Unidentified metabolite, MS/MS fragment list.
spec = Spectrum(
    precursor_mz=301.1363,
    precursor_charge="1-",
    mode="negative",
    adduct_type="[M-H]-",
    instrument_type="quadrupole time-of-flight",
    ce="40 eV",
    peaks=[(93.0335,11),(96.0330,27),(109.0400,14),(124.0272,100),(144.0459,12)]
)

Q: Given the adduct [M-H]-, what is the neutral mass? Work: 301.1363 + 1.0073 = 302.1436 Da.
formula_candidates=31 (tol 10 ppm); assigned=C17H19FN2O2; error=+1.7 ppm; rdbe=9
Subformula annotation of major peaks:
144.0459 C9H6NO-, loss of C8H12FNO
124.0272 C5H4N2O2-, loss of C12H14F
109.0400 C5H5N2O-, loss of C12H13FO
96.0330 C4H4N2O-, loss of C13H14FO
Here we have N-[cyclopentyl(2-fluorophenyl)methyl]-2-(1,2-oxazol-3-yl)acetamide, C17H19FN2O2, whose SMILES is O=C(Cc1ccon1)NC(c1ccccc1F)C1CCCC1.
